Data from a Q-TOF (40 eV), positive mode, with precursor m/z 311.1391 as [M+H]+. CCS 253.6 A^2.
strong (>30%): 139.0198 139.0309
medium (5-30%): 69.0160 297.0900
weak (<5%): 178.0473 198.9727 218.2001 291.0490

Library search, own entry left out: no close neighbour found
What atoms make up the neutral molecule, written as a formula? C15H19FN2O4
Peak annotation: 139.0198 C7H4FO2+
Write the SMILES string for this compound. CCC(NC(=O)c1c(O)cccc1F)C(=O)N1CCOCC1
